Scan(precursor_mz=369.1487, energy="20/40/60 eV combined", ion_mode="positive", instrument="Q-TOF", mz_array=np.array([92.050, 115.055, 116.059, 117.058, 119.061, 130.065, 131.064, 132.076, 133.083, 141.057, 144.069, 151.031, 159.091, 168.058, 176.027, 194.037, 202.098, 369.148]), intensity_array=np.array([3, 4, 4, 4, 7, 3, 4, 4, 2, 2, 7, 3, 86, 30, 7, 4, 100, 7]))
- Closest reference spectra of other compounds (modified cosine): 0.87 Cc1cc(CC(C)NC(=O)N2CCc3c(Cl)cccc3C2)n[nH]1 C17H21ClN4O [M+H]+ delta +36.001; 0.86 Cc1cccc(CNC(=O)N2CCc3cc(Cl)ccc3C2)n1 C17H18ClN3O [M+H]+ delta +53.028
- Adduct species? [M+H]+
- Give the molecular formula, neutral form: C20H21ClN4O
- Key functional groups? urea, benzene ring, pyrazole, aryl chloride
- Enter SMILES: c1cc2c(cc1Cl)CCN(C(=O)NCCc1nn(C)c3ccccc13)C2
